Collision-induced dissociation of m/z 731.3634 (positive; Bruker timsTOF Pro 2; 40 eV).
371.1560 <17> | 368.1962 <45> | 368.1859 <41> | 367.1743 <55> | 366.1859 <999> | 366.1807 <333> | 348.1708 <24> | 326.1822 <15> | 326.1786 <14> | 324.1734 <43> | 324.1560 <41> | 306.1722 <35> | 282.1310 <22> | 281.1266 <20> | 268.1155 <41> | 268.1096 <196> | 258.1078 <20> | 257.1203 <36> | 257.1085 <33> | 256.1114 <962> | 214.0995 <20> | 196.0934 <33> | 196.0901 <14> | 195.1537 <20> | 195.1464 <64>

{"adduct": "[2M+H]+", "formula": "C18H27N3O3S", "fragments": "324.1734 C16H26N3O2S+, 256.1114 C11H18N3O2S+", "smiles": "CCCc1ncc(C(=O)N2CCN(C(C)=O)C3(CCOCC3)CC2)s1"}
